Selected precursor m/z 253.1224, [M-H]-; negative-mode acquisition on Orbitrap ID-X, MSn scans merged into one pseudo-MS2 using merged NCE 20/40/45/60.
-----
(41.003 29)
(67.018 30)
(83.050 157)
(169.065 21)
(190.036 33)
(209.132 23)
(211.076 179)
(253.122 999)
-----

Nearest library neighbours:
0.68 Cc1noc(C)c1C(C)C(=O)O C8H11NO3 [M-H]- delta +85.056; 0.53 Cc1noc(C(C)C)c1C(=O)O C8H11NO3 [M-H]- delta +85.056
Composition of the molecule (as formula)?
C17H18O2
Top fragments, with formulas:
211.076 C14H11O2-; 83.050 C5H7O-
Natural-product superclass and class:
Shikimates and Phenylpropanoids > Stilbenoids > Monomeric stilbenes
Name:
Benvitimod
What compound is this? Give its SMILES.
CC(C)c1c(O)cc(C=Cc2ccccc2)cc1O
